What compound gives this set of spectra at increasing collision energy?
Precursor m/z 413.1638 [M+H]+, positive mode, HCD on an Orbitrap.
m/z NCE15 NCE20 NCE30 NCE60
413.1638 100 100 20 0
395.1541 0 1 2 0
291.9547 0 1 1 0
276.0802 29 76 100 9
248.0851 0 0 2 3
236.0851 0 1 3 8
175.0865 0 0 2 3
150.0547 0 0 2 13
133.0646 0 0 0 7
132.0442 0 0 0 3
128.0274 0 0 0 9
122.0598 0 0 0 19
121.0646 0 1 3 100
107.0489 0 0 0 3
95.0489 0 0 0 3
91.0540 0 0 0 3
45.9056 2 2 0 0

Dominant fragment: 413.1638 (C21H25N4O3S+) at low energy, 121.0646 (C8H9O+) at high energy.
fragments: 276.0802 C13H14N3O2S+; 150.0547 C8H8NO2+; 122.0598 C7H8NO+; 121.0646 C8H9O+
formula: C21H24N4O3S
smiles: CCOc1ccc(NC(=O)CSc2nnc(Cc3ccc(OC)cc3)n2C)cc1
